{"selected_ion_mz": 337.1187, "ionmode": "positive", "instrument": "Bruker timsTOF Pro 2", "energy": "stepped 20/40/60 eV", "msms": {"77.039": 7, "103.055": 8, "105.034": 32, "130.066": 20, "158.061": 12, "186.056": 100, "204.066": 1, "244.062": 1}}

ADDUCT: [M+H]+
FORMULA: C19H16N2O4
FRAGMENTS: 186.056 C11H8NO2+; 130.066 C9H8N+; 105.034 C7H5O+
NAME: (phenylcarbamoyl)methyl 2-methyl-5-phenyl-1,3-oxazole-4-carboxylate
SMILES: c1ccccc1NC(=O)COC(=O)c1nc(C)oc1-c1ccccc1
